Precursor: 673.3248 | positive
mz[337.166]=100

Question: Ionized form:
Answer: [2M+H]+
Question: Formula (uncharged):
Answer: C19H20N4O2
Question: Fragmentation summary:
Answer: 337.166 C19H21N4O2+
Question: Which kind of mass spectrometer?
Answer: Bruker timsTOF Pro 2
Question: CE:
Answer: 40 eV
Question: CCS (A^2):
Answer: 278.1
